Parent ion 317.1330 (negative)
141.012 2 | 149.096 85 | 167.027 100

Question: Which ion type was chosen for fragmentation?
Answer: [M-H]-
Question: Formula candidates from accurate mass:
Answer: C17H22N2O2S (+0.2 ppm), C9H24ClFN6OS (-0.7 ppm), C12H25F2O5P (-1.5 ppm); 24 CHNOPSFCl formulas within 5 ppm
Question: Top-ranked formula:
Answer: C17H22N2O2S
Question: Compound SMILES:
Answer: Cc1ccc(C(C)C)c(OCCSc2nc(=O)cc(C)[nH]2)c1
Question: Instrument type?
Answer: Orbitrap ID-X
Question: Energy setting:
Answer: NCE 20%
